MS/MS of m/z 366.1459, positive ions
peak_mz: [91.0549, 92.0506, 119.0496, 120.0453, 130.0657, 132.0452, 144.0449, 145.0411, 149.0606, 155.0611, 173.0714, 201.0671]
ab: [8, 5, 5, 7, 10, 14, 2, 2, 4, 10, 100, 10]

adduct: [M+H]+
neutral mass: 365.1376
candidate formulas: C20H19N3O4 (+2.9 ppm), C10H25FN3O8P (+6.3 ppm), C21H20FN3S (+6.6 ppm), C12H26F3N3O2S2 (-8.8 ppm); 85 CHNOPSFCl formulas within 10 ppm
formula: C20H19N3O4
smiles: O=C(CCc1nc2ccccc2c(=O)[nH]1)NCCc1ccc2c(c1)OCO2
instrument: Bruker timsTOF Pro 2
collision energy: 60 eV
ccs: 176.9
